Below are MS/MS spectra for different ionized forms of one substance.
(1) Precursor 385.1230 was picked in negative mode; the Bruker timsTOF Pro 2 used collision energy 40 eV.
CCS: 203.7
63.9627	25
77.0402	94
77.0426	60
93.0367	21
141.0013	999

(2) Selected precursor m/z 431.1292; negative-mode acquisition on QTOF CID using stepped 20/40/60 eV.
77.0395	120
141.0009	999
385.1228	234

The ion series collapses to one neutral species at 386.1303 from 385.1230 as [M-H]-; 386.1310 from 431.1292 as [M+HCOO]-.
FORMULA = C20H22N2O4S
FRAGMENTS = from the [M+HCOO]- precursor, 385.1228 C20H21N2O4S-, 141.0009 C6H5O2S-, 77.0395 C6H5-
SMILES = CN(C)C(=O)c1cccc(C(=O)NC2CC(S(=O)(=O)c3ccccc3)C2)c1
